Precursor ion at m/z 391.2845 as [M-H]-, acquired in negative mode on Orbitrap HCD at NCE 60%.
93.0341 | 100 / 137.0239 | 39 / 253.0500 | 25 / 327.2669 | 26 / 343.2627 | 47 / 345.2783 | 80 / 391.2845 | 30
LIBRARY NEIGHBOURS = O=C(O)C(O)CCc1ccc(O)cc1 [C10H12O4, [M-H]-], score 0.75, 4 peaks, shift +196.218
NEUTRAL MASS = 392.2927
CANDIDATE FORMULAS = C17H37FN6O3 (+1.7 ppm), C22H42F2OS (-1.7 ppm), C24H40O4 (-2.3 ppm), C22H39F3O2 (+4.0 ppm), C17H40N6O2S (-4.0 ppm); 10 CHNOPSFCl formulas within 5 ppm
FORMULA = C24H40O4
FRAGMENTS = 345.2783 C23H37O2-, 343.2627 C23H35O2-, 93.0341 C6H5O-
NP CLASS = Terpenoids > Steroids > Cholane steroids
SMILES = CC(CCC(=O)O)C1CCC2C3CCC4CC(O)CCC4(C)C3CC(O)C12C
NAME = Deoxycholic acid
